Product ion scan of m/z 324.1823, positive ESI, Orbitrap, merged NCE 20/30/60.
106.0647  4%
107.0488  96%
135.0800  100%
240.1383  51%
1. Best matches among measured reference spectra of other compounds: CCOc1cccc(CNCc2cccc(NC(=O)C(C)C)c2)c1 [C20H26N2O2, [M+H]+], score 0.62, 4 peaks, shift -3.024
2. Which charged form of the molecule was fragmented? [M+H]+
3. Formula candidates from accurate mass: C18H21N5O (+1.3 ppm), C10H22F5N5O (+1.8 ppm), C18H29NS2 (+2.7 ppm); 10 CHNOPSFCl formulas within 5 ppm
4. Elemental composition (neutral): C18H21N5O
5. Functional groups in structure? aniline nitrogen, benzene ring
6. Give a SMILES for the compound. CCOc1ccc(CNc2ccc(CNc3ncn[nH]3)cc2)cc1
7. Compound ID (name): N-{4-[(4-ethoxybenzyl)amino]benzyl}-1H-1,2,4-triazol-5-amine
